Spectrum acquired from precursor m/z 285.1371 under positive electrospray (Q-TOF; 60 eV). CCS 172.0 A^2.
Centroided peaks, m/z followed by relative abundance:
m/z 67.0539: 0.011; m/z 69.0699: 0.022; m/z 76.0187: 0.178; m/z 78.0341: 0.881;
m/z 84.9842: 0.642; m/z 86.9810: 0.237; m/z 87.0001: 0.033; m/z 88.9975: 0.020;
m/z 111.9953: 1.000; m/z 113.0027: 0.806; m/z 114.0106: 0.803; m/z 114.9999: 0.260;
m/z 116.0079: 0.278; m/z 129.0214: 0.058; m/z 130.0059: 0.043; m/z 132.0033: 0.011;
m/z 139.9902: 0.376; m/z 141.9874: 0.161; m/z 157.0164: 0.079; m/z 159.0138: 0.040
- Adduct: [M+H]+
- Which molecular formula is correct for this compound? C14H21ClN2O2
- In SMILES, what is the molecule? CCC(CC)(CCO)CNC(=O)c1ccncc1Cl
- What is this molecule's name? 3-chloro-N-(2,2-diethyl-4-hydroxybutyl)pyridine-4-carboxamide
